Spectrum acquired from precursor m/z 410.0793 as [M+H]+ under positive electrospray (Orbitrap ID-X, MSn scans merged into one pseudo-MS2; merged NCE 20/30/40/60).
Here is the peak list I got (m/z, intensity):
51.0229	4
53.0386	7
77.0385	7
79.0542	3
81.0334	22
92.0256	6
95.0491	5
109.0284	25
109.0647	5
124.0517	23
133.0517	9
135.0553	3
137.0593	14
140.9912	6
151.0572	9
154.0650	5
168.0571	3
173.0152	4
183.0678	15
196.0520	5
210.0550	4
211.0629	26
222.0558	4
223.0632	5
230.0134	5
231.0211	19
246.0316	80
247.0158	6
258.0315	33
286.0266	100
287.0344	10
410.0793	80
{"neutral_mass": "409.0717", "candidate_formulas": "C17H13F2N3O7 (-0.3 ppm), C22H16ClNO5 (+0.8 ppm), C20H15N3O5S (-3.0 ppm), C17H25Cl2NO2S2 (+4.0 ppm), C12H23Cl2F2N5S2 (-4.8 ppm); 110 CHNOPSFCl formulas within 5 ppm", "formula": "C22H16ClNO5", "smiles": "COc1ccc(OCC(=O)Nc2ccc3c(=O)c4cccc(Cl)c4oc3c2)cc1"}
